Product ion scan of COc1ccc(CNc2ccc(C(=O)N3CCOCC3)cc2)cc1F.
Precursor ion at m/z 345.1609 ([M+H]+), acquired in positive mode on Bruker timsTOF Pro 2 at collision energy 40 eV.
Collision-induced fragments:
<mz>139.0560 258.0930</mz>
<intensity>100 13</intensity>
Ion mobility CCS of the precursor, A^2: 188.9
